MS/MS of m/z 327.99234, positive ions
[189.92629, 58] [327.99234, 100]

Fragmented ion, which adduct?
[M+Na]+
From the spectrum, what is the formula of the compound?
C10H8BrN7
Class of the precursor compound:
Pyrimidines and pyrimidine derivatives
Annotated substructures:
pyrazole; pyrimidine; aryl bromide
Can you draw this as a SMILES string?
c1(Br)c(N)nc(-n2cccn2)nc1-n1cccn1
Title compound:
Taminadenant
Instrument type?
Orbitrap ID-X
Energy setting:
30% (normalized)
